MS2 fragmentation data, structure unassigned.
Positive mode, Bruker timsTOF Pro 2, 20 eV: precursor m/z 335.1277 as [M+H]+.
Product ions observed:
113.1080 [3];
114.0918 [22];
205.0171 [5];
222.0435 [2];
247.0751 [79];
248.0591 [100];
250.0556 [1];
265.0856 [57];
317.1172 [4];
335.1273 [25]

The [M+H]+ assignment implies a neutral mass of 335.1277 - 1.0073 = 334.1204 Da.
With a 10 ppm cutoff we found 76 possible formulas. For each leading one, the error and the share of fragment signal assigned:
C13H22N2O6S +1.7 ppm, 100%
C16H19ClN4O2 +2.3 ppm, 100%
C15H19N4O3P +2.8 ppm, 100%
C14H15FN6O3 +4.4 ppm, 100%
C10H20F2N2O8 +4.9 ppm, 100%
Coverage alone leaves C16H19ClN4O2 and C13H22N2O6S tied. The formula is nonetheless C16H19ClN4O2 (+2.3 ppm, RDBE 9).
Fragments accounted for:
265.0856 C12H14ClN4O+, loss of C4H6O
248.0591 C12H11ClN3O+, loss of C4H9NO
247.0751 C12H12ClN4+, loss of C4H8O2
205.0171 C10H6ClN2O+, loss of C6H14N2O
114.0918 C6H12NO+, loss of C10H8ClN3O
Substructure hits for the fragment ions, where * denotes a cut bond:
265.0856 *NCCNC(=O)c1ccn(-c2cccc(Cl)c2)n1
248.0591 *CCNC(=O)c1ccn(-c2cccc(Cl)c2)n1
205.0171 *C(=O)c1ccn(-c2cccc(Cl)c2)n1
114.0918 *CCNC(=O)C(C)C
Pretty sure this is n1c(C(=O)NCCNC(=O)C(C)C)ccn1-c1cccc(Cl)c1 - formula checks out as C16H19ClN4O2.
